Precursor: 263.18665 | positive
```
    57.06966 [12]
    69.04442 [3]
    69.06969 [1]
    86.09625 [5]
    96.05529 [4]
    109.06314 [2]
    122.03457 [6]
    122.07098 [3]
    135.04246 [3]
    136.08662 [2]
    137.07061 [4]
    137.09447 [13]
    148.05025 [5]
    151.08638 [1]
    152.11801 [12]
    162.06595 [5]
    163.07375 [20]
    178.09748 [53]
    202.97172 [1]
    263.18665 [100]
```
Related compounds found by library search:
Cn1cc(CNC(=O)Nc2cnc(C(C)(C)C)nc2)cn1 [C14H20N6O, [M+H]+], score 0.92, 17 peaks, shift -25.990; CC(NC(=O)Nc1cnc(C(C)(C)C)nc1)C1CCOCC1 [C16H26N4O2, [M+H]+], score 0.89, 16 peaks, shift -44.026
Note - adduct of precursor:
[M+H]+
Best-fit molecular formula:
C14H22N4O
Q: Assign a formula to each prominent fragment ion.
178.09748 C9H12N3O+, 163.07375 C8H9N3O+, 137.09447 C7H11N3+
Top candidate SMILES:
CC1CC(NC(=O)Nc2cnc(C(C)(C)C)nc2)C1
Which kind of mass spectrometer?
Orbitrap ID-X
Collision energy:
merged NCE 15/20/30/60
